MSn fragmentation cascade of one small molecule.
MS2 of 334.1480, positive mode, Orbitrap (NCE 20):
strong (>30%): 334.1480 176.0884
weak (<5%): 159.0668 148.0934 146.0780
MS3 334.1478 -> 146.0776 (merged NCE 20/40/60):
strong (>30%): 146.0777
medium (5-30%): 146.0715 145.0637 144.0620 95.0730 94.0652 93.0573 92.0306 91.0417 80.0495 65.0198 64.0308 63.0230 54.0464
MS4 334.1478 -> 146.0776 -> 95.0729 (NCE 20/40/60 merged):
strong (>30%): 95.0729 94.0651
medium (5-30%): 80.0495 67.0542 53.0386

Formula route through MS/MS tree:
C16H18F2N5O+ -(C9H8N4O)-> C7H10F2N+ -(CHF2)-> C6H9N+
Adduct: [M+H]+. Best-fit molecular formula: C16H17F2N5O. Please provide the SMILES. FC(F)CN1CCC(c2nc(-c3ccn4cncc4c3)no2)CC1.
